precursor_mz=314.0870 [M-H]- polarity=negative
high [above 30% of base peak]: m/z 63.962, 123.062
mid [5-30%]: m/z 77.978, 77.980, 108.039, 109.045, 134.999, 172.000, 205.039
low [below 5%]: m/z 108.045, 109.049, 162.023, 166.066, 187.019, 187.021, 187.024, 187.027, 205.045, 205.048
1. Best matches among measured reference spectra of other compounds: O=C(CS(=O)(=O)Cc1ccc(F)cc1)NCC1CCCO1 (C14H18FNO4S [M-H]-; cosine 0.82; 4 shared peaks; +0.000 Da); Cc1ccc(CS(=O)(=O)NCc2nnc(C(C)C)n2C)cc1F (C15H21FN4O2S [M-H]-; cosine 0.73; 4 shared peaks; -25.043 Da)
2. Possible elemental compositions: C14H18FNO4S (+0.7 ppm), C7H13ClF3N9 (+2.6 ppm), C12H18ClN5OS (+7.0 ppm), C10H20ClFN3O3P (+8.9 ppm); 45 CHNOPSFCl formulas within 10 ppm
3. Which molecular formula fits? C14H18FNO4S
4. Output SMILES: C1CCC(CNC(=O)CS(=O)(=O)Cc2cccc(F)c2)O1
5. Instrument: Bruker timsTOF Pro 2
6. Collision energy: 40 eV
7. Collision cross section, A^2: 170.7
